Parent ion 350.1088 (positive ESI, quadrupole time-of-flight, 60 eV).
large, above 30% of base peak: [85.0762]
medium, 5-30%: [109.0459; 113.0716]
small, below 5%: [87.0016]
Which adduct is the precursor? [M+H]+. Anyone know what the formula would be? C15H16FN5O2S. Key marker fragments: 109.0459 = fluorobenzyl. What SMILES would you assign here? O=C1CN(Cc2nnc(C(=O)NCc3ccc(F)cc3)s2)CCN1. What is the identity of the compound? N-[(4-fluorophenyl)methyl]-5-[(3-oxopiperazin-1-yl)methyl]-1,3,4-thiadiazole-2-carboxamide.
